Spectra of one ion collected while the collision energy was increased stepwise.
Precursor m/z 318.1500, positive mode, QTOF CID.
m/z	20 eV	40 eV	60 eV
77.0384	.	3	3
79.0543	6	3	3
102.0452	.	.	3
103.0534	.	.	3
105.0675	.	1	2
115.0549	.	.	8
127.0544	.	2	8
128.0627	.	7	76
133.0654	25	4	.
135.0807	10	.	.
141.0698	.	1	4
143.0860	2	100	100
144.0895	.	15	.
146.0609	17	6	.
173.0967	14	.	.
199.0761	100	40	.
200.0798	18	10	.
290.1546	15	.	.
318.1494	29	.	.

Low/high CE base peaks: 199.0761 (C13H11O2+) / 143.0860 (C11H11+).
Question: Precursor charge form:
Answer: [M+H-H2O]+
Question: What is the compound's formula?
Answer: C21H21NO3
Question: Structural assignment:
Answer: CCc1ccc(-c2ccc(C(=O)Nc3cc(CO)ccc3C)o2)cc1
Question: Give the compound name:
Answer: 5-(4-ethylphenyl)-N-[5-(hydroxymethyl)-2-methylphenyl]furan-2-carboxamide
